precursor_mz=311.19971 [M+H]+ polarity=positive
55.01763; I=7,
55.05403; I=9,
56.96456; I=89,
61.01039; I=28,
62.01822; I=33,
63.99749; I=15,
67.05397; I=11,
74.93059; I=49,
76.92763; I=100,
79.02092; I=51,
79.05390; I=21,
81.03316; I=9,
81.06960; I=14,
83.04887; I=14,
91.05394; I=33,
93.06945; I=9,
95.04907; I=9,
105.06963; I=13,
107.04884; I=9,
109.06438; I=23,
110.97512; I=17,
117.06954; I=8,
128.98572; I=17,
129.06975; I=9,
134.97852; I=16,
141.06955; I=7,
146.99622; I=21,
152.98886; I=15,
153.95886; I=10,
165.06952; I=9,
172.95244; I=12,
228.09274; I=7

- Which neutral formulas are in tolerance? C16H26F4O (+1.5 ppm), C14H23FN6O (+2.2 ppm), C21H26O2 (-2.7 ppm), C15H31ClO4 (+4.3 ppm); 12 CHNOPSFCl formulas within 5 ppm
- Formula: C21H26O2
- Interpreted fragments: 109.06438 C7H9O+; 91.05394 C7H7+; 79.05390 C6H7+
- How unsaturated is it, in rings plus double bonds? 9
- Compound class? Estrane steroids
- Anyone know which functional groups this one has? ketone; alcohol; alkyne; steroid-type tetracycle
- What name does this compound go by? Gestodene
- Identify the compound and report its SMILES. C1=C2CCC3C(CCC4(CC)C3C=CC4(O)C#C)C2CCC1=O
- Which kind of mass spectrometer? Orbitrap ID-X
- Collision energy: 60% (normalized)
